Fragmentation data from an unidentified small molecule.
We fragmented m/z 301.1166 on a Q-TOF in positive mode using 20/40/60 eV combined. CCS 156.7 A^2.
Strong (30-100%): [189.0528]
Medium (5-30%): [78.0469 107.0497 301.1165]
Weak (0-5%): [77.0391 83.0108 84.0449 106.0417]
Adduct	[M+H]+
Formula	C14H15F3N2O2
Smiles	Cc1ncc(CNCc2ccc(OCC(F)(F)F)cc2)o1
